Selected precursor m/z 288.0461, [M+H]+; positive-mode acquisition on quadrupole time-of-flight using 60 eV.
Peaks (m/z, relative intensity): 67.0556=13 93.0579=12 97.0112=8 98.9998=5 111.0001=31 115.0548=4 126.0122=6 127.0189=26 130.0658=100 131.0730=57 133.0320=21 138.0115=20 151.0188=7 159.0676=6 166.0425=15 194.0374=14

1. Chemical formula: C12H14ClNO3S
2. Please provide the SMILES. N(C(=O)CC1CCS(=O)(=O)C1)c1cccc(Cl)c1
